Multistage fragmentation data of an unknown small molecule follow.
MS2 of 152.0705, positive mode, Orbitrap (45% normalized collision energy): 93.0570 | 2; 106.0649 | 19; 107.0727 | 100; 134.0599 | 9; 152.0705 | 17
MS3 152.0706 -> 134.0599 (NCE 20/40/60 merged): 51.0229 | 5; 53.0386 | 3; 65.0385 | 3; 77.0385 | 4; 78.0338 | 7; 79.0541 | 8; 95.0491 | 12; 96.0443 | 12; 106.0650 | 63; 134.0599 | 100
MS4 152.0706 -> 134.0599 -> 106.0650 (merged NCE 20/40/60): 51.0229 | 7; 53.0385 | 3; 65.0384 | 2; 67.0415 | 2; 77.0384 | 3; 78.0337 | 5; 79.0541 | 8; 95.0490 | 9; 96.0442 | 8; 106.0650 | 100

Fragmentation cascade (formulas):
C8H10NO2+ -(H2O)-> C8H8NO+ -(CO)-> C7H8N+
1. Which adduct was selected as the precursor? [M+H]+
2. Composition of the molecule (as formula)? C8H9NO2
3. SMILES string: Cc1ncccc1CC(=O)O
4. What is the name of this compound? 2-(2-methylpyridin-3-yl)acetic acid
